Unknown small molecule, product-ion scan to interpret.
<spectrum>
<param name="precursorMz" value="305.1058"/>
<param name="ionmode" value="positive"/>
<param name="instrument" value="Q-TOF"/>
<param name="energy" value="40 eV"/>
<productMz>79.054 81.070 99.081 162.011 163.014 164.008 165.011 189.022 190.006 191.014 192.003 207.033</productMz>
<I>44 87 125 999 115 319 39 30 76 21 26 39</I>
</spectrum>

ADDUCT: [M+H]+
NEUTRAL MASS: 304.0979
FRAGMENTS: 190.006 C10H5ClNO+; 162.011 C9H5ClN+; 99.081 C6H11O+; 81.070 C6H9+; 79.054 C6H7+
FORMULA: C16H17ClN2O2
RDBE: 9
GROUPS: amide; benzene ring; pyridine; aryl chloride
SMILES: CC1(CNC(=O)c2ccc3ccc(Cl)cc3n2)CCCO1
